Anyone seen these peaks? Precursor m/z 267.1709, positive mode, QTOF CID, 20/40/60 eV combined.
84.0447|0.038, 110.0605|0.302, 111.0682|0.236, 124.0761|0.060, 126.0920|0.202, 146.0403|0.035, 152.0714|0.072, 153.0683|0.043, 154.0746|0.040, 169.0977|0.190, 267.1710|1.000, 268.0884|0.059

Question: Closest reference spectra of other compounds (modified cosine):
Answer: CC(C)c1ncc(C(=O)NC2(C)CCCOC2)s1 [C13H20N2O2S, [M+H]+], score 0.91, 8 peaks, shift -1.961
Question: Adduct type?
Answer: [M+H]+
Question: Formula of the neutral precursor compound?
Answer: C14H22N2O3
Question: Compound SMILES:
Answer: CCC1OCCC1NC(=O)c1oc(C(C)C)nc1C
